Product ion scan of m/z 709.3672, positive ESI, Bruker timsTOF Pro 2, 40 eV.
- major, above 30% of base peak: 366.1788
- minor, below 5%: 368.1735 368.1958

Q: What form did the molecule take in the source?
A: [2M+Na]+
Q: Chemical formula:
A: C19H25N3O3
Q: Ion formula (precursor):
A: C38H50N6NaO6+
